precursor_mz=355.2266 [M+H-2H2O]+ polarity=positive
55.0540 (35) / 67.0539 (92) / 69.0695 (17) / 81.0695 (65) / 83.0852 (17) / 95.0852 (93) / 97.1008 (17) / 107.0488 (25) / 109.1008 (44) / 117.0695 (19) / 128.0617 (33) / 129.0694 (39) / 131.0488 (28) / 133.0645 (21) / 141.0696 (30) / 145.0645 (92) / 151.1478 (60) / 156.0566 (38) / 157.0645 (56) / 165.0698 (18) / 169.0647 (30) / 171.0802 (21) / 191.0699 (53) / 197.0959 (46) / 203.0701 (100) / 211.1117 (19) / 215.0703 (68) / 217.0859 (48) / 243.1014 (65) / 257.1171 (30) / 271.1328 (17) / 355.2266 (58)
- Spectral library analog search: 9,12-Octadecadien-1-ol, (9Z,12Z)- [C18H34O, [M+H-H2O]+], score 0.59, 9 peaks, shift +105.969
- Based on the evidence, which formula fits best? C23H34O5
- Which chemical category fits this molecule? Benzenoids > Benzene and substituted derivatives > Phenoxyacetic acid derivatives
- Detected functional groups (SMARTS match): carboxylic acid, alcohol, benzene ring
- Compound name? Treprostinil
- Give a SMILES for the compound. C1(O)CC2Cc3c(cccc3OCC(=O)O)CC2C1CCC(O)CCCCC
- Which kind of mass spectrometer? Orbitrap ID-X
- Which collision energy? stepped or merged NCE 20/30/60
